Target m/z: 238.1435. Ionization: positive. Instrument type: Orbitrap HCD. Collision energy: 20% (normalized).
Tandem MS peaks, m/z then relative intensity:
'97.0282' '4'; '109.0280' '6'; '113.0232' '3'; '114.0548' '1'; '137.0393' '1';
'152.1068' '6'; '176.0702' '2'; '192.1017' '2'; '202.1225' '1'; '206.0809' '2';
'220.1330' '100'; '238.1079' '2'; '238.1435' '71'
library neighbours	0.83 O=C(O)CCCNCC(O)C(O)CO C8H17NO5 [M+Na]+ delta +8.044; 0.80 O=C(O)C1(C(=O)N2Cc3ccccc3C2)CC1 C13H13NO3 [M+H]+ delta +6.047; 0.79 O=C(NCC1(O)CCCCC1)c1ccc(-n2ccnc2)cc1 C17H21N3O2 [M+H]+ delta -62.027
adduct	[M+H]+
neutral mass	237.1365
candidate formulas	C11H21F2NS (-0.2 ppm), C13H19NO3 (-1.1 ppm), C8H20ClN5O (+2.5 ppm), C7H20N5O2P (+3.2 ppm), C6H19N7OS (-4.0 ppm)
formula	C13H19NO3
precursor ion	C13H20NO3+
smiles	O=C(O)C1(C(=O)N2CC3CCCCC3C2)CC1
